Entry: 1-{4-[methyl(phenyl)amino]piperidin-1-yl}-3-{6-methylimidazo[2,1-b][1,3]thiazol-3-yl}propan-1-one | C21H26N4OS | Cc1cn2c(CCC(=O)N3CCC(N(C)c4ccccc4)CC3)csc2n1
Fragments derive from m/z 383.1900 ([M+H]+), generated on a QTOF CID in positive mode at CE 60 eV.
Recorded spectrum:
93.0575,68
107.0609,68
151.0329,711
165.0489,1000
167.0510,105
193.0439,512
222.0700,116
276.1174,86
